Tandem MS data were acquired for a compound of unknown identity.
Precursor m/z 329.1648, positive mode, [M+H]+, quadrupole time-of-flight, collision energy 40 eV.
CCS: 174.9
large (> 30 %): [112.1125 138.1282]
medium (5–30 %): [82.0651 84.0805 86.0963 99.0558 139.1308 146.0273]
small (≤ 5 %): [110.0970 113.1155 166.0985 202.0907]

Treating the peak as [M+H]+ leaves a neutral of 329.1648 - 1.0073 = 328.1575 Da.
Accurate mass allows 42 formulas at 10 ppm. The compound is C14H24N4O3S (+1.9 ppm, 5 rings plus double bonds).
Fragment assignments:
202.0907 C9H16NO2S+, loss of C5H9N3O
166.0985 C8H12N3O+, loss of C6H13NO2S
146.0273 C5H8NO2S+, loss of C9H17N3O
138.1282 C9H16N+, loss of C5H9N3O3S
112.1125 C7H14N+, loss of C7H11N3O3S
99.0558 C4H7N2O+, loss of C10H18N2O2S
86.0963 C5H12N+, loss of C9H13N3O3S
84.0805 C5H10N+, loss of C9H15N3O3S; tetrahydropyridinium (piperidine type)
82.0651 C5H8N+, loss of C9H17N3O3S
Cleavage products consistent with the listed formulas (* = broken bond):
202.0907 *C1CS(=O)(=O)CC1N1CCCCC1
146.0273 *CNC1CS(=O)(=O)CC1*
112.1125 *CC(*)N1CCCCC1
99.0558 *c1nc(CC)no1
Conclusion: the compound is CCc1noc(CNC2CS(=O)(=O)CC2N2CCCCC2)n1, formula C14H24N4O3S.
WARNING: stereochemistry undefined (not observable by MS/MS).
